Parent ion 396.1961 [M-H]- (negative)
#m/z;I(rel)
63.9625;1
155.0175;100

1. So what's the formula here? C19H31N3O4S
2. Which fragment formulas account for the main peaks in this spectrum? 155.0175 C7H7O2S-
3. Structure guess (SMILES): Cc1ccc(S(=O)(=O)NC(C(=O)NCC2(C)CCN(C)CC2)C(C)O)cc1
4. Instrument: Orbitrap ID-X
5. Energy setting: NCE 30%
